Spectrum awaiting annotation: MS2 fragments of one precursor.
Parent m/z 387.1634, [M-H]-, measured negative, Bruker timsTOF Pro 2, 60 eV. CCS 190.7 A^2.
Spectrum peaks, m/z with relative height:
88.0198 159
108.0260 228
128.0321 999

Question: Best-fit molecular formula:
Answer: C20H22F2N4O2
Question: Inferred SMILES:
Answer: C1CCN(CC(=O)NCc2cccnc2)C(C(=O)Nc2cc(F)cc(F)c2)C1
